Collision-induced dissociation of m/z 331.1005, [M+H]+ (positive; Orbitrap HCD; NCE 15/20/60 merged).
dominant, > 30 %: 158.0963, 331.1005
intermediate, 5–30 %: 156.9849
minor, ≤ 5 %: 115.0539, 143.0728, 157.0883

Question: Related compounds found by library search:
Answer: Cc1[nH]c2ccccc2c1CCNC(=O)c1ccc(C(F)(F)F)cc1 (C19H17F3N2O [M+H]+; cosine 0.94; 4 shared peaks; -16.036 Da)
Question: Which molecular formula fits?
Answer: C18H16ClFN2O
Question: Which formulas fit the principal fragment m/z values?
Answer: 158.0963 C11H12N+; 157.0883 C11H11N+; 156.9849 C7H3ClFO+
Question: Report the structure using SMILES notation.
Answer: Cc1cc2cc(CNC(=O)c3c(F)cccc3Cl)ccc2n1C
